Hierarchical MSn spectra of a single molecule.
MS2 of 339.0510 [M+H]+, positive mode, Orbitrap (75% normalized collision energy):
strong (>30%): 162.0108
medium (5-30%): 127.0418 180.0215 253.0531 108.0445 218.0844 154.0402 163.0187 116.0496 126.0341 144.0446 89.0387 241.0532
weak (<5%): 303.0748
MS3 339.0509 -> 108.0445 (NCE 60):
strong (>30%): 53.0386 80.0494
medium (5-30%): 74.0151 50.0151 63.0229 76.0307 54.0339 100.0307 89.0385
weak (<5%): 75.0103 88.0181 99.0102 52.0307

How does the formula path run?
C16H11ClF3N2O+ -(C10H5ClF3N)-> C6H6NO+
Q: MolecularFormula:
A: C16H10ClF3N2O
Q: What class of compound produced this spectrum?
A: Quinolines and derivatives / Aminoquinolines and derivatives
Q: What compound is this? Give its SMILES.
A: FC(F)(F)Oc1ccc(Nc2ccc3cccc(Cl)c3n2)cc1
